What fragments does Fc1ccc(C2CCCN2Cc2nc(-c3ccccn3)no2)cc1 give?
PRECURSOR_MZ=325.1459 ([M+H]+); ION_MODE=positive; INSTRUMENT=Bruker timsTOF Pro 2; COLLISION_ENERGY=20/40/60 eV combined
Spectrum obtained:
mz_array: [44.050,74.026,102.081,103.042,149.075,150.068,172.134,178.096,178.102,178.108,233.026]
intensity_array: [6,4,3,3,28,4,4,55,100,47,6]
Ion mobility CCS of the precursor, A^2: 247.0
